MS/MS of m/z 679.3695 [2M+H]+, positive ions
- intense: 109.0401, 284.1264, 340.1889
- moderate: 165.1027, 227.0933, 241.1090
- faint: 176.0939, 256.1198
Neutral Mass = 339.1808
Formula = C17H21N7O
Fragments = 340.1889 C17H22N7O+, 284.1264 C13H14N7O+, 109.0401 C5H5N2O+
Smiles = Cc1cc(C(=O)Nc2cccc(-c3nnnn3C)c2)nn1C(C)(C)C
Name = 1-tert-butyl-5-methyl-N-[3-(1-methyl-1H-1,2,3,4-tetrazol-5-yl)phenyl]-1H-pyrazole-3-carboxamide
Instrument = Bruker timsTOF Pro 2
Collision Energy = 20/40/60 eV combined
Ccs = 269.0
